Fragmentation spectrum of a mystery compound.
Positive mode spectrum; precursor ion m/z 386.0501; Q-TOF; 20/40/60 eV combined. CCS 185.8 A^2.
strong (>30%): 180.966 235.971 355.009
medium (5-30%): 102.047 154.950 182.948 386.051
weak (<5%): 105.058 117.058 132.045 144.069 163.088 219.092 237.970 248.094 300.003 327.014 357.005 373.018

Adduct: [M+H]+
Formula: C18H16BrN3O2
Name: 3-({[5-(3-bromophenyl)-1,3-oxazol-2-yl]methyl}amino)-N-methylbenzamide
Smiles: CNC(=O)c1cccc(NCc2ncc(-c3cccc(Br)c3)o2)c1
